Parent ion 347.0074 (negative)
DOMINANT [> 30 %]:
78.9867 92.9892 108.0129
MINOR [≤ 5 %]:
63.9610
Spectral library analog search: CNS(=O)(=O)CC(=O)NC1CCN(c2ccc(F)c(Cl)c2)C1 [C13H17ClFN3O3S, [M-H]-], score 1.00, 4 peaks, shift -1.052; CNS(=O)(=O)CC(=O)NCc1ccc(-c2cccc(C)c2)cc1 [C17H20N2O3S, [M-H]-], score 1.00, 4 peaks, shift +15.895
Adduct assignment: [M-H]-
Top-ranked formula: C12H17BrN2O3S
Assign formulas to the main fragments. 108.0129 C2H6NO2S-; 92.9892 CH3NO2S-; 78.9867 CH3O2S-
Predicted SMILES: C(C(=O)NC(C)Cc1ccc(Br)cc1)S(=O)(=O)NC
Instrument: Bruker timsTOF Pro 2
Collision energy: 40 eV
CCS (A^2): 169.7
